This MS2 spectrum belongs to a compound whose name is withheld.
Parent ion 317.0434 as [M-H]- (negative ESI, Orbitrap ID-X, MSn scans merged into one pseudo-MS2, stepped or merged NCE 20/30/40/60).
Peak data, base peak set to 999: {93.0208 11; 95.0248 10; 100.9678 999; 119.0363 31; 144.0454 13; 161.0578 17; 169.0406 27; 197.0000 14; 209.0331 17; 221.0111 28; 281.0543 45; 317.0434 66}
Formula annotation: C10H9F3N6OS
Please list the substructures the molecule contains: amide; thioether; pyrimidine; trifluoromethyl
Elucidated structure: N(C(=O)C(C)SC(F)(F)F)c1ncnn1-c1ncccn1
